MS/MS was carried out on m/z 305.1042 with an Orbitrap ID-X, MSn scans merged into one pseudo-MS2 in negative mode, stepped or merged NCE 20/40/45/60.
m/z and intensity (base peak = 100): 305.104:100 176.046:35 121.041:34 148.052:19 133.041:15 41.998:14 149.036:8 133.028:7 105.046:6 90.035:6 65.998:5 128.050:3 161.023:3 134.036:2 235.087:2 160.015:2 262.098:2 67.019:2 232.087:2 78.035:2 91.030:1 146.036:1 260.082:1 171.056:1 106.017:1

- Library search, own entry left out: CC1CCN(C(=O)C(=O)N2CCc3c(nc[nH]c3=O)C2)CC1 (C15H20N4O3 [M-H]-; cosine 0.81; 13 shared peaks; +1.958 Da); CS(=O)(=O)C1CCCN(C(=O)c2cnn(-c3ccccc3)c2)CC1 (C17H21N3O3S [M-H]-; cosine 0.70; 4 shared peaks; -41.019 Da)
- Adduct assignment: [M-H]-
- Which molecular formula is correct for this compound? C17H14N4O2
- Main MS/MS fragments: 176.046 C8H6N3O2-; 149.036 C7H5N2O2-; 148.052 C7H6N3O-; 133.041 C7H5N2O-; 133.028 C6H3N3O-; 121.041 C6H5N2O-; 105.046 C6H5N2-; 41.998 CNO-
- What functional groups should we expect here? amide; benzene ring; pyridine; pyrimidine
- What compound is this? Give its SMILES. O=C(c1cncc2ccccc12)N1CCc2c(nc[nH]c2=O)C1
